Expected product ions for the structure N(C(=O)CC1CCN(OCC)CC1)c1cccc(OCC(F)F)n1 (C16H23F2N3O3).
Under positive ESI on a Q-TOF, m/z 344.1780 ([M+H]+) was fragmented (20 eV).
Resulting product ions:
- +++ [30-100%]: 82.066 [C5H8N+] 170.118 [C9H16NO2+] 344.179 [C16H24F2N3O3+]
- ++ [5-30%]: 108.081 175.068 [C7H9F2N2O+] 201.084 [C9H11F2N2O+] 217.079 [C9H11F2N2O2+] 255.095 [C12H13F2N2O2+] 281.134 298.137 [C14H18F2N3O2+]
Ion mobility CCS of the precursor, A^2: 181.7
